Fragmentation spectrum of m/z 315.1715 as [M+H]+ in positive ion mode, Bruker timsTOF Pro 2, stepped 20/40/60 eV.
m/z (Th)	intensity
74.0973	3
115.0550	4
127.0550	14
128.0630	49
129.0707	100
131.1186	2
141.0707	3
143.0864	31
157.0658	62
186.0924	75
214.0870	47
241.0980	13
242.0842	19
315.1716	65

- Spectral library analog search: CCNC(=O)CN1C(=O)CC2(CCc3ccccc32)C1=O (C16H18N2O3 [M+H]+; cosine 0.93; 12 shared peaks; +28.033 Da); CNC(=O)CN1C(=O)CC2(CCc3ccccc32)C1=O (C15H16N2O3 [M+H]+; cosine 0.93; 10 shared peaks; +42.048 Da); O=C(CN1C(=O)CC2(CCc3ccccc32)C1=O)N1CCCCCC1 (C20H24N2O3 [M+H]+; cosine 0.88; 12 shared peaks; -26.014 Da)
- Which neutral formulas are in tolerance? C12H28Cl2N4O (+0.7 ppm), C18H22N2O3 (+3.8 ppm), C15H23F5O (-8.5 ppm); 36 CHNOPSFCl formulas within 10 ppm
- Neutral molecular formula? C18H22N2O3
- Fragment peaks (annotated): 242.0842 C14H12NO3+, 214.0870 C13H12NO2+, 186.0924 C12H12NO+, 157.0658 C11H9O+, 143.0864 C11H11+, 129.0707 C10H9+, 128.0630 C10H8+, 127.0550 C10H7+
- Suggested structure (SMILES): CC(C)CNC(=O)CN1C(=O)CC2(CCc3ccccc32)C1=O
